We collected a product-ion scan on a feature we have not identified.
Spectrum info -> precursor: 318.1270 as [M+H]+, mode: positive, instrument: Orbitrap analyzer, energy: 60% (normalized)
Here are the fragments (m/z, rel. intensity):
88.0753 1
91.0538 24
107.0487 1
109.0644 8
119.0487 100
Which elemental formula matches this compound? C16H19N3O2S
Elucidated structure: Cc1cccc(C(=O)Nc2ncc(CN3CCOCC3)s2)c1
